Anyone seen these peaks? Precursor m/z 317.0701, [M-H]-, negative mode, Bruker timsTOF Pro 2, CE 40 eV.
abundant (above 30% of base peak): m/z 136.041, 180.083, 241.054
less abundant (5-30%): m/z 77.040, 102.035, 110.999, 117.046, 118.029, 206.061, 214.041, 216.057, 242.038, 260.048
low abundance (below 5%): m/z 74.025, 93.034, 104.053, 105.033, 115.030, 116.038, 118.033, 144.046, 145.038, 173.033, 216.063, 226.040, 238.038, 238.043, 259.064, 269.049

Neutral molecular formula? C16H15ClN2O3. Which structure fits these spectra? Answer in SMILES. NC(=O)c1ccccc1OCC(=O)NCc1cccc(Cl)c1.
